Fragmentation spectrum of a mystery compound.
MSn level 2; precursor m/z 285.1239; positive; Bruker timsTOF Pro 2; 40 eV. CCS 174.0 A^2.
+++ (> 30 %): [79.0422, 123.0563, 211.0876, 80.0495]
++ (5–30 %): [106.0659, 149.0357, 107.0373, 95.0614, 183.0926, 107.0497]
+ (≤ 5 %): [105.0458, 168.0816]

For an [M+H]+ ion, the uncharged species has mass 285.1239 - 1.0073 = 284.1166 Da.
32 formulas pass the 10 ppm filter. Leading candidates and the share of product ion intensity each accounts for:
C9H16N8OS -0.5 ppm, 90%
C16H16N2O3 +1.9 ppm, 100%
C13H17FN2O4 -2.2 ppm, 87%
C10H17N6O2P +5.5 ppm, 100%
C9H13FN8O2 +7.3 ppm, 100%
Tie-break: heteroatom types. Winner C16H16N2O3 (+1.9 ppm, RDBE 10); runner-up C10H17N6O2P needs more element kinds.
Interpretation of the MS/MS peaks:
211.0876 C13H11N2O+, loss of C3H6O2 (methyl acetate or propionic acid)
123.0563 C6H7N2O+, loss of C10H10O2
107.0373 C6H5NO+, loss of C10H12NO2
106.0659 C7H8N+, loss of C9H9NO3
95.0614 C5H7N2+, loss of C11H10O3
80.0495 C5H6N+, loss of C11H11NO3
79.0422 C5H5N+, loss of C11H12NO3
These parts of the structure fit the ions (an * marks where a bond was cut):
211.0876 *C(NC(=O)c1ccncc1)c1ccccc1
123.0563 *NC(=O)c1ccncc1
107.0373 *C(=O)c1ccncc1
106.0659 *NC(*)c1ccccc1
The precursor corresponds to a C16H16N2O3 species with structure CC(C(=O)O)C(NC(=O)c1ccncc1)c1ccccc1.
